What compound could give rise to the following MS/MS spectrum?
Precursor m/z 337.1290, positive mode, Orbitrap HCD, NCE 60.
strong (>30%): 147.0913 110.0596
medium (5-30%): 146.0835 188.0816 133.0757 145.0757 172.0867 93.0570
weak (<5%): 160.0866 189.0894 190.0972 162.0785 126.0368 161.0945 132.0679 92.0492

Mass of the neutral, [M+H]+ basis: 337.1290 - 1.0073 = 336.1217 Da
Exam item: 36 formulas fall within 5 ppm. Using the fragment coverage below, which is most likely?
C13H17ClN8O +1.0 ppm, 99%
C12H17N8O2P +1.5 ppm, 99%
C18H16N4O3 -1.5 ppm, 99%
C11H16N10OS -3.6 ppm, 100%
Fragment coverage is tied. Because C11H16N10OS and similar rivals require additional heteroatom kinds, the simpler C18H16N4O3 is chosen (-1.5 ppm; RDBE 13).
Product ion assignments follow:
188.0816 C10H10N3O+, loss of C8H7NO2
147.0913 C9H11N2+, loss of C9H6N2O3
146.0835 C9H10N2+, loss of C9H7N2O3
145.0757 C9H9N2+, loss of C9H8N2O3
133.0757 C8H9N2+, loss of C10H8N2O3
Here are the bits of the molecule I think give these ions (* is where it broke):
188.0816 *NC(=O)c1c(C)nc2cc(C)ccn12
147.0913 *c1c(C)nc2cc(C)ccn12
146.0835 *c1c(C)nc2cc(C)ccn12
145.0757 *c1c(C)nc2cc(C)ccn12
Result: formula C18H16N4O3, SMILES Cc1ccn2c(C(=O)NN=Cc3ccc4c(c3)OCO4)c(C)nc2c1
